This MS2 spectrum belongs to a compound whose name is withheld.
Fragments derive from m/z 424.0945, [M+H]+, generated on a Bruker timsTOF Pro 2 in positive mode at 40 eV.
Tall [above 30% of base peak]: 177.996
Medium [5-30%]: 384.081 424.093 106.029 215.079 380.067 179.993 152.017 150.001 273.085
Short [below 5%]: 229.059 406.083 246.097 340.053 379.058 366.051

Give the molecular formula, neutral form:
C19H16F3N3O3S
Suggested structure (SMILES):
N(C(=O)c1csc(-c2ccco2)n1)c1ccc(N2CCOCC2)cc1C(F)(F)F
